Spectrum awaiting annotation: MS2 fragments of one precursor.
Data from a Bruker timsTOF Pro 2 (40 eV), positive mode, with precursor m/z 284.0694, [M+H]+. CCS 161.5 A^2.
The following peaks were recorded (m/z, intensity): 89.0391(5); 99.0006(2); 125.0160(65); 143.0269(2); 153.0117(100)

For [M+H]+ the neutral molecule weighs 284.0694 - 1.0073 = 283.0621.
Formula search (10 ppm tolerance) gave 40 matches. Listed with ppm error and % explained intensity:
C11H13N3O4S -2.0 ppm, 100%
C9H7F2N7O2 -2.8 ppm, 100%
C13H14ClNO4 +3.5 ppm, 100%
C12H9N7S -6.7 ppm, 100%
Fragment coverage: C13H14ClNO4 equals C12H9N7S. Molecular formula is C13H14ClNO4 (+3.5 ppm, RDBE 7).
Sub-formulas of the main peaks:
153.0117 C8H6ClO+, loss of C5H9NO3
125.0160 C7H6Cl+, loss of C6H9NO4; chlorobenzyl
89.0391 C7H5+, loss of C6H10ClNO4
The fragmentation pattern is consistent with Cc1cc(C(=O)N2CCOC(C(=O)O)C2)ccc1Cl, formula C13H14ClNO4.
